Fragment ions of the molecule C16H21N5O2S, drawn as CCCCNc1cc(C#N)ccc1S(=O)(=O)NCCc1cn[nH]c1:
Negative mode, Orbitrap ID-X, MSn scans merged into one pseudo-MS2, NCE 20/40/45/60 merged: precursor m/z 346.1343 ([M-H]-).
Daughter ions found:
abundant (>30%): 131.049 252.081 346.134. less abundant (5-30%): 77.965 117.046 132.057 173.108 188.119.
